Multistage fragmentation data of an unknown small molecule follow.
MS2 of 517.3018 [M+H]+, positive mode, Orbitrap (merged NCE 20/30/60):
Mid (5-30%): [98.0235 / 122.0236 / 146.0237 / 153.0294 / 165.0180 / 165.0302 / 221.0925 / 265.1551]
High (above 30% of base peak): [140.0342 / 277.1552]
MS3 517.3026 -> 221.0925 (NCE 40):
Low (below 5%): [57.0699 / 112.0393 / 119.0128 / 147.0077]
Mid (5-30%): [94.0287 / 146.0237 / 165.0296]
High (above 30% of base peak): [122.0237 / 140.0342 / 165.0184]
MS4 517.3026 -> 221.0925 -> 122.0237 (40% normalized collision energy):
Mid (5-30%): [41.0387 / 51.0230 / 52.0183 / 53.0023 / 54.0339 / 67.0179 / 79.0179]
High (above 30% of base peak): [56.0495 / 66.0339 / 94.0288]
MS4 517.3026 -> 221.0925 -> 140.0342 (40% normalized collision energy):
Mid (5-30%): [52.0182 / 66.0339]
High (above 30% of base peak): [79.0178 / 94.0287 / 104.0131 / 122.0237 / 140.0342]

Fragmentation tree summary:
C27H41N4O6+ -(C16H28N2O3)-> C11H13N2O3+ -(C5H9NO)-> C6H4NO2+
1. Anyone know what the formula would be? C27H40N4O6
2. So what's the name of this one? DiBAC4(3)
3. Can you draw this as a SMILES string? CCCCN1C(=O)C(=CC=CC2C(=O)N(CCCC)C(=O)N(CCCC)C2=O)C(=O)N(CCCC)C1=O
